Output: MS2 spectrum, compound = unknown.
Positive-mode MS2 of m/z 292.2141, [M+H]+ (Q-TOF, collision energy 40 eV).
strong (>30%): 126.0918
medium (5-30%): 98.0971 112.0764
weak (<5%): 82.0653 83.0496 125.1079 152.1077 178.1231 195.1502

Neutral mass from [M+H]+: 292.2141 - 1.0073 = 291.2068 Da.
Formula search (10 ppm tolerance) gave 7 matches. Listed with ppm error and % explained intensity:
C12H26FN5O2 -0.8 ppm, 99%
C13H30N3O2P -2.5 ppm, 98%
C15H25N5O +3.1 ppm, 100%
Fragment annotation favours C15H25N5O, with a +3.1 ppm error and RDBE of 6.
How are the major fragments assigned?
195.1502 C11H19N2O+, loss of C4H7N3
126.0918 C7H12NO+, loss of C8H14N4
125.1079 C7H13N2+, loss of C8H13N3O
112.0764 C6H10NO+, loss of C9H16N4
98.0971 C6H12N+, loss of C9H14N4O
Here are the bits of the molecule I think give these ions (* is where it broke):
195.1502 *CCNC(=O)C1CCCNC1C1CC1
112.0764 *C(=O)C1CCCNC1*
98.0971 *CCNC(*)C1CC1
The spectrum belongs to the C15H25N5O compound C(CNC(=O)C1CCCNC1C1CC1)n1cnnc1CC.
